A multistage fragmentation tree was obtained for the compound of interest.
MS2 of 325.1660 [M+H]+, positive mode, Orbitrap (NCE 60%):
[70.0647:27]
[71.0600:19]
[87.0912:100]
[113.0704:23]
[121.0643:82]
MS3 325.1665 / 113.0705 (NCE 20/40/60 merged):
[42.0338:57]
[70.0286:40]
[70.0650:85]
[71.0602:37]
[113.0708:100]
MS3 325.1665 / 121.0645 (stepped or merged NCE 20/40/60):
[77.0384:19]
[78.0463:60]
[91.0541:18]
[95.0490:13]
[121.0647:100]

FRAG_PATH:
C18H21N4O2+, minus C13H12N2O gives C5H9N2O+
Formula: C18H20N4O2
Name: 1,4-Piperazinedicarboxanilide
Smiles: O=C(Nc1ccccc1)N1CCN(C(=O)Nc2ccccc2)CC1
